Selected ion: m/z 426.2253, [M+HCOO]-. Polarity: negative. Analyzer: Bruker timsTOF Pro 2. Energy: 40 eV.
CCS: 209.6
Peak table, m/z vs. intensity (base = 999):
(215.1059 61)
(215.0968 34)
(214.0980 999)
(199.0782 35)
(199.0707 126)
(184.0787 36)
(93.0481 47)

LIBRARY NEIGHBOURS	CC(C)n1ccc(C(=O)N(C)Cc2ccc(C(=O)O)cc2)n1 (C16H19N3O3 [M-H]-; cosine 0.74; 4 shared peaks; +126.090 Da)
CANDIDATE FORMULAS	C25H29F2N (+0.8 ppm), C20H27N7O (-1.6 ppm), C14H32ClN7O3 (+4.1 ppm); 39 CHNOPSFCl formulas within 10 ppm
FORMULA	C20H27N7O
FRAGMENTS	214.0980 C12H12N3O-
RDBE	11
GROUPS	amide, pyridine, piperidine, pyrazole
SMILES	Cc1nc2c(c(C)nn2C)c(C)c1CC(=O)N1CCCC(Cn2ccnn2)C1
